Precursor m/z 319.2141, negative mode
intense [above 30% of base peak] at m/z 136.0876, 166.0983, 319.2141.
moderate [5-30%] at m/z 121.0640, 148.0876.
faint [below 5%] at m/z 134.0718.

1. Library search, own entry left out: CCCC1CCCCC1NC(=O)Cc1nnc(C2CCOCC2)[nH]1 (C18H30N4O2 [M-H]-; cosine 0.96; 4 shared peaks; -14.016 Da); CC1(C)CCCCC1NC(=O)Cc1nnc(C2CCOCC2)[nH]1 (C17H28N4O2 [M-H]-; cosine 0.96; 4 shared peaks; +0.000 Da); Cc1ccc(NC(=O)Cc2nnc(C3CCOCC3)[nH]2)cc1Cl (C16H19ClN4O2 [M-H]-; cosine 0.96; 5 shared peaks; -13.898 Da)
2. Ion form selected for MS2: [M-H]-
3. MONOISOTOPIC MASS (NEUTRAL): 320.2212
4. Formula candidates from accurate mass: C17H28N4O2 (+0.5 ppm), C10H28N10S (-1.7 ppm), C17H36OS2 (+1.9 ppm), C15H33N2O3P (-4.7 ppm); 7 CHNOPSFCl formulas within 5 ppm
5. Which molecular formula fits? C17H28N4O2
6. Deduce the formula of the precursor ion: C17H27N4O2-
7. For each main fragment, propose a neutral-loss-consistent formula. 166.0983 C8H12N3O-; 148.0876 C8H10N3-; 136.0876 C7H10N3-; 121.0640 C6H7N3-
8. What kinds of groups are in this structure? amide
9. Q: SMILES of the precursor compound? O=C(Cc1nc(C2CCOCC2)n[nH]1)NCCCC1CCCC1
10. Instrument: Orbitrap ID-X
11. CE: stepped or merged NCE 20/45/60
